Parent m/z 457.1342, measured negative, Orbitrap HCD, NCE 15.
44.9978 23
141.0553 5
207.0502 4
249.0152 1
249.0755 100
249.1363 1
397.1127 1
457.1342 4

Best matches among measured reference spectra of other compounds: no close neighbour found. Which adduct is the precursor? [M+HCOO]-. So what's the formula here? C19H24O10. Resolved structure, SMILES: COc1cc(C)c2c(OC)c(C)c(=O)oc2c1OC1OC(CO)C(O)C(O)C1O.
